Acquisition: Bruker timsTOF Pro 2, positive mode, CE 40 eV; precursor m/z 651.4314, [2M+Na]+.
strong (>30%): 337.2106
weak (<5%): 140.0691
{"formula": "C16H30N2O4", "groups": "alcohol, urea, morpholine", "smiles": "CCOC(CCNC(=O)N1CCOCC1CO)C1CCCC1", "name": "(3R)-N-(3-cyclopentyl-3-ethoxypropyl)-3-(hydroxymethyl)morpholine-4-carboxamide"}
